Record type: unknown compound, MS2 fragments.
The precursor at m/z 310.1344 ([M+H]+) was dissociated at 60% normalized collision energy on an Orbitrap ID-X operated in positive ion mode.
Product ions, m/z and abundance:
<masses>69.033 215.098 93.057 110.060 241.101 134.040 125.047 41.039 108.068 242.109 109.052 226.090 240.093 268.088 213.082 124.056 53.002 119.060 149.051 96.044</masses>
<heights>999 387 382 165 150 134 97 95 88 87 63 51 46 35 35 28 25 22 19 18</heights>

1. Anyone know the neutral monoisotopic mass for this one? 309.1277
2. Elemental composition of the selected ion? C18H17FN3O+
3. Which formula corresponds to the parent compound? C18H16FN3O
4. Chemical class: Azoles / Imidazoles
5. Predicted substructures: amide, benzene ring, pyridine, imidazole, aryl fluoride
6. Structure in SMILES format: Cc1ccn2c(NC(=O)C3CC3)c(-c3ccc(F)cc3)nc2c1
